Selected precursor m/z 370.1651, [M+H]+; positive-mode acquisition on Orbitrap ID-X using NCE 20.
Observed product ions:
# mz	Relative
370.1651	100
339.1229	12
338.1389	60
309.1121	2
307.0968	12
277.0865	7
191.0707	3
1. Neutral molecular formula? C21H23NO5
2. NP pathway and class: Alkaloids / Tyrosine alkaloids / Isoquinoline alkaloids
3. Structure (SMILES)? COc1cc2c(cc1O)C1(OC)Cc3ccc4c(c3C1N(C)CC2)OCO4
4. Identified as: Fumaritridine
5. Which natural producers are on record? Fumaria rostellata
